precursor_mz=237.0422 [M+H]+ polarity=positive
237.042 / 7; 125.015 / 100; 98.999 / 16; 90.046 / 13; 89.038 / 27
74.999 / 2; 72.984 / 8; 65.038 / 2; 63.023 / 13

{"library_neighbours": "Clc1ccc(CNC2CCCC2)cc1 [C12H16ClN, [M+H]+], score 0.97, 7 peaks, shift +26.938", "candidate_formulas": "C11H9ClN2O2 (-1.4 ppm), C8H12O6S (-2.3 ppm), C5H10F2O8 (+2.3 ppm); 11 CHNOPSFCl formulas within 5 ppm", "formula": "C11H9ClN2O2", "fragments": "125.015 C7H6Cl+; 90.046 C7H6+; 89.038 C7H5+", "smiles": "O=C(O)c1cnn(Cc2cccc(Cl)c2)c1", "name": "1-(3-chlorobenzyl)-1H-pyrazole-4-carboxylic acid", "instrument": "Orbitrap ID-X, MSn scans merged into one pseudo-MS2", "collision_energy": "NCE 15/20/40/60 merged"}
